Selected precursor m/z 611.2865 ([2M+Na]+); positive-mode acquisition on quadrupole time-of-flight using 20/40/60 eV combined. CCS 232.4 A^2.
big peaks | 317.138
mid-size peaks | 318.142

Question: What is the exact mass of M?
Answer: 294.1481
Question: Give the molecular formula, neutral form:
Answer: C17H18N4O
Question: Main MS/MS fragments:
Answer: 317.138 C17H18N4NaO+
